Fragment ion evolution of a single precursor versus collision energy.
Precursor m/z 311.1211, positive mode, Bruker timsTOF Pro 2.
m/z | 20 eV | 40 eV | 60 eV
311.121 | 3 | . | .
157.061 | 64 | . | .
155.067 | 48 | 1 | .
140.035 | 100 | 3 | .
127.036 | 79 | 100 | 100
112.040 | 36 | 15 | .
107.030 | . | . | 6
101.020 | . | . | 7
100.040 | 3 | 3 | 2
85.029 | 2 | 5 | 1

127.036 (C7H5F2+) becomes the base peak at high energy, while 140.035 (C6H6NO3+) holds that role at low energy.
Adduct	[M+H]+
Formula	C15H16F2N2O3
Smiles	CCC(NC(=O)COc1cc(C)on1)c1cc(F)ccc1F
